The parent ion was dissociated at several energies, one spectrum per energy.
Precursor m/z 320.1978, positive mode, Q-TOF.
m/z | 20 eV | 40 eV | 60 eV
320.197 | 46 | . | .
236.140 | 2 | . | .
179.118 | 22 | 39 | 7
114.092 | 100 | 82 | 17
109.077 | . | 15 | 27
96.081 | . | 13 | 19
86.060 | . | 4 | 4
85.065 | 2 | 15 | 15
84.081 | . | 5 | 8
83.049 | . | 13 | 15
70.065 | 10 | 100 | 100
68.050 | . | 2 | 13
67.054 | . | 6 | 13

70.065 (C4H8N+) becomes the base peak at high energy, while 114.092 (C6H12NO+) holds that role at low energy.
1. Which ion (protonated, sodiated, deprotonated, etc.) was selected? [M+H]+
2. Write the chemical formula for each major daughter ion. 179.118 C10H15N2O+; 114.092 C6H12NO+; 109.077 C6H9N2+; 96.081 C6H10N+; 85.065 C5H9O+; 83.049 C5H7O+; 70.065 C4H8N+; 68.050 C4H6N+
3. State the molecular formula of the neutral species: C17H25N3O3
4. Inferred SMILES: CC(C)C(=O)Nc1ccc(NC(=O)CNCC2CCCO2)cc1
